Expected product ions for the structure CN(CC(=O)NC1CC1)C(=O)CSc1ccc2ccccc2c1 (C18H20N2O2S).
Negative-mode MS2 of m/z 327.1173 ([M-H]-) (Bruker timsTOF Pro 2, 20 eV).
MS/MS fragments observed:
- Dominant (> 30 %): 127.087 [C6H11N2O-]; 159.027 [C10H7S-]
- Intermediate (5–30 %): 173.042 [C11H9S-]; 199.023 [C12H7OS-]
CCS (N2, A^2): 180.7
